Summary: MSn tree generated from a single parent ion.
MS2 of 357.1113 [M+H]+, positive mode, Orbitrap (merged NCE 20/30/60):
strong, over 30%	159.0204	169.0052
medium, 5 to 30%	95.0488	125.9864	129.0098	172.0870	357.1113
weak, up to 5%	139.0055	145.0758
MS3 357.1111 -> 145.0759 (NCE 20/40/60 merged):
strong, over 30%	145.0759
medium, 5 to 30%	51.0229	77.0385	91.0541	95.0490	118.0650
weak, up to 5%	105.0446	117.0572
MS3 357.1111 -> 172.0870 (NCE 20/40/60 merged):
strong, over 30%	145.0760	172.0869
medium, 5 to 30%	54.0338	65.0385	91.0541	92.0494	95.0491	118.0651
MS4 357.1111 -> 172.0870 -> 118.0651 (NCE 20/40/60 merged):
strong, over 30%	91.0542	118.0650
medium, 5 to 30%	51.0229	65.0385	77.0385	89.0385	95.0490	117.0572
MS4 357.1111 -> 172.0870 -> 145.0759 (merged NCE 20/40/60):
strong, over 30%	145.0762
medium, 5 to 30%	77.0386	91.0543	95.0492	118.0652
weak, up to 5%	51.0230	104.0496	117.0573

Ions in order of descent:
C18H18ClN4O2+ -(C8H8ClNO2)-> C10H10N3+ -(C2H2N2)-> C8H8N+
C18H18ClN4O2+ -(C8H8ClNO2)-> C10H10N3+ -(CHN)-> C9H9N2+
Formula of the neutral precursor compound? C18H17ClN4O2. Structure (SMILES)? COc1cc(Cl)cc(C(=O)NCCc2cnn(-c3ccccc3)n2)c1.
